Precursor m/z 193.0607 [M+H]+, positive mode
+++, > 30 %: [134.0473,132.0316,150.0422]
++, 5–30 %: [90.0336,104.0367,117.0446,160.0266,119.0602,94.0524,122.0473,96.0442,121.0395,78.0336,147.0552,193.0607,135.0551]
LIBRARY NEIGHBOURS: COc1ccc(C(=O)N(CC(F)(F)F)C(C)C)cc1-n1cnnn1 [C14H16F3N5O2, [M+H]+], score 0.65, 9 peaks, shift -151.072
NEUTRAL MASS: 192.0535
CANDIDATE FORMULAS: C9H8N2O3 (-0.4 ppm), C7H10F2N2S (+0.8 ppm)
FORMULA: C9H8N2O3
FRAGMENTS: 150.0422 C7H6N2O2+; 134.0473 C7H6N2O+; 132.0316 C7H4N2O+
GROUPS: carboxylic acid; methoxy; pyridine; imidazole
SMILES: COc1ccn2ccnc2c1C(=O)O
NAME: 7-METHOXYIMIDAZO[1,2-A]PYRIDINE-8-CARBOXYLIC ACID
INSTRUMENT: Orbitrap ID-X
COLLISION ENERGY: 60% (normalized)
